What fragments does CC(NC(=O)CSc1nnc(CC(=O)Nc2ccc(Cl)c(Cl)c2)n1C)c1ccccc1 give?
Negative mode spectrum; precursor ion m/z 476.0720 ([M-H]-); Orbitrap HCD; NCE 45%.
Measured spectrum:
strong (>30%): 168.023 [C8H7ClNO-] 127.020 57.975 [CNS-] 289.112 114.012 226.977 348.101 142.044
medium (5-30%): 283.015 [C11H9Cl2N4O-] 257.140 140.028 [C7H7ClN-] 128.029 [C4H6N3S-]
